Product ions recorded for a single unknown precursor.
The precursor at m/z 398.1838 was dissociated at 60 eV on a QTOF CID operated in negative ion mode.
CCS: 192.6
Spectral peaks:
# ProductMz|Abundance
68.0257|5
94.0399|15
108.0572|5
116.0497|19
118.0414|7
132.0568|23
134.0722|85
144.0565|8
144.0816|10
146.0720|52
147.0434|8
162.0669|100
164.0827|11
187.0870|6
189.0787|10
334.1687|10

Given [M+HCOO]-, one obtains M = 398.1838 - 44.9982 = 353.1856 Da.
Entry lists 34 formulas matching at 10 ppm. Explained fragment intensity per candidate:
C19H23N5O2 +1.2 ppm, 100%
C16H24FN5O3 -2.0 ppm, 100%
C17H22F3N5 +8.1 ppm, 100%
C14H21F2N9 -9.1 ppm, 100%
C19H23N5O2 or C17H22F3N5? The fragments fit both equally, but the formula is C19H23N5O2 (+1.2 ppm, RDBE 11).
Fragment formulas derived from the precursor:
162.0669 C8H8N3O-, loss of C12H16N2O3
146.0720 C8H8N3-, loss of C12H16N2O4
134.0722 C7H8N3-, loss of C13H16N2O4
132.0568 C7H6N3-, loss of C13H18N2O4
116.0497 C8H6N-, loss of C12H18N4O4
It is 1-ethyl-N-{[(1S,2S,4R)-2-hydroxy-4-(4H-1,2,4-triazol-3-yl)cyclopentyl]methyl}-1H-indole-3-carboxamide, C19H23N5O2; SMILES string CCn1cc(C(=O)NCC2CC(c3nnc[nH]3)CC2O)c2ccccc21.
Any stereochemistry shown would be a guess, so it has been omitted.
